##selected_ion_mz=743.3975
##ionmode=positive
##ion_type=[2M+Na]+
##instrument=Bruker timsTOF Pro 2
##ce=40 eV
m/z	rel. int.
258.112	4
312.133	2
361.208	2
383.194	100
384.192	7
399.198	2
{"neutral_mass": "360.2049", "formula": "C20H28N2O4", "smiles": "COc1ccc(C(=O)N2CCC(NC(=O)C(C)C3CC3)CC2)cc1OC"}
